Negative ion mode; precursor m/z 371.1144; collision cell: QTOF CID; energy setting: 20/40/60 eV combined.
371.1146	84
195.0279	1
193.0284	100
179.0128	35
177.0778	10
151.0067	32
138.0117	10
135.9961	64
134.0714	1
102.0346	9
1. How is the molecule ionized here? [M-H]-
2. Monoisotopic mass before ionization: 372.1214
3. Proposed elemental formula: C16H17ClN8O
4. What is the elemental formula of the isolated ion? C16H16ClN8O-
5. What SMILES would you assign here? Cc1nc2n(n1)CC(NC(=O)Cn1nnc(-c3ccc(Cl)cc3)n1)CC2
